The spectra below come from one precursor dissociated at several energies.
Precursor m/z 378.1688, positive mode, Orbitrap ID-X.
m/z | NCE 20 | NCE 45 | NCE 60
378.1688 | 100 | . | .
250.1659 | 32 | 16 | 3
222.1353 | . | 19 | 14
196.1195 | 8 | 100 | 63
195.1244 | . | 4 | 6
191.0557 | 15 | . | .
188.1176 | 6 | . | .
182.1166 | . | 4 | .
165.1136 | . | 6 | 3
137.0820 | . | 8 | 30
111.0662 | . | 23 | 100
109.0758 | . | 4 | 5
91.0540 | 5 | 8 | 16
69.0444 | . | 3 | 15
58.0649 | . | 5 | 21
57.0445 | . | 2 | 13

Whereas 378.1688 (C18H25ClN5O2+) is the most intense fragment under gentle conditions, 111.0662 (C4H7N4+) prevails under harsh ones.
Adduct	[M+H]+
Formula	C18H24ClN5O2
Smiles	CC(C)NC(=O)c1nnc(N2CCC(Oc3ccccc3Cl)CC2)n1C
